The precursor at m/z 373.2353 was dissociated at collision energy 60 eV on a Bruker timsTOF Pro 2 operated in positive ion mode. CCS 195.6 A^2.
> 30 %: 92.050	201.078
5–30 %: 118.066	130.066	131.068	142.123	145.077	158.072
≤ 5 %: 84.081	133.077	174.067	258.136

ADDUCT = [M+H]+
PRECURSOR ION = C19H29N6O2+
FORMULA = C19H28N6O2
GROUPS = tertiary amine; urea; pyridine; morpholine; pyrazole
NAME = 1-{2-[(2R,6S)-2,6-dimethylmorpholin-4-yl]ethyl}-1-methyl-3-[1-(4-methylpyridin-2-yl)-1H-pyrazol-5-yl]urea
SMILES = C(=O)(Nc1ccnn1-c1cc(C)ccn1)N(C)CCN1CC(C)OC(C)C1
